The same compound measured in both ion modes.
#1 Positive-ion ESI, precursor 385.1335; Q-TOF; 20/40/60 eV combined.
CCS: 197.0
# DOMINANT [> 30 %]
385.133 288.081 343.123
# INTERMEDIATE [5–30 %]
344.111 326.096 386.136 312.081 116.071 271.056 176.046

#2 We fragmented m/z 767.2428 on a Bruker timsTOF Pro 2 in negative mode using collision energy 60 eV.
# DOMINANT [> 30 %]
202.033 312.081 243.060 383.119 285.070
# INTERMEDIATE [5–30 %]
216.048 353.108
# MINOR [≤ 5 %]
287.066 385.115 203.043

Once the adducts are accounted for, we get 384.1262 from 385.1335 as [M+H]+; 384.1250 from 767.2428 as [2M-H]-.
formula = C19H20N4O3S
fragments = from the [2M-H]- precursor, 312.081 C16H14N3O2S-, 285.070 C15H13N2O2S-
smiles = CC(=O)N1CC(NC(=O)c2cc(-c3cc(C)sc3C)nc3onc(C)c23)C1
